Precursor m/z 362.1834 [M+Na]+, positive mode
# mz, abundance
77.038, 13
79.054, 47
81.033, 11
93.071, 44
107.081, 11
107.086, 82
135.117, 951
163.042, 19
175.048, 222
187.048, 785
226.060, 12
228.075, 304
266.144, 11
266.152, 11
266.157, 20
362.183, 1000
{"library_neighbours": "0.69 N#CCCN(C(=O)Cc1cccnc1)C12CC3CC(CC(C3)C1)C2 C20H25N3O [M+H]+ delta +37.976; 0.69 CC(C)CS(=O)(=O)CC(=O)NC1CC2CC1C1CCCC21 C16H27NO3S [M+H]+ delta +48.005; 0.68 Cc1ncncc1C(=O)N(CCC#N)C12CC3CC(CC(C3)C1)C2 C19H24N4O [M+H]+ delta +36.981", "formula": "C20H25N3O2", "fragments": "228.075 C10H11N3NaO2+, 187.048 C8H8N2NaO2+, 135.117 C10H15+", "smiles": "C1C2CC3CC(C2)CC1(N(CCC#N)C(=O)c1cc(OC)ccn1)C3", "instrument": "Bruker timsTOF Pro 2", "collision_energy": "40 eV", "ccs": "187.6"}
